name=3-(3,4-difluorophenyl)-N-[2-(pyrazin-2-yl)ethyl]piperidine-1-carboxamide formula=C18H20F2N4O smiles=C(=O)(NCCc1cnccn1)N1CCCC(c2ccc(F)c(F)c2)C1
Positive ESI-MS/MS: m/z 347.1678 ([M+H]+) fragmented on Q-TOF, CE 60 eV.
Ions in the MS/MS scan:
strong (>30%): 127.036 [C7H5F2+] 107.061
medium (5-30%): 153.052 [C9H7F2+] 133.046 164.044 [C10H6F2+] 151.036 [C9H5F2+] 79.030
weak (<5%): 206.078 [C12H10F2N+] 80.051 101.021 150.067 [C7H8N3O+] 141.052 [C8H7F2+]
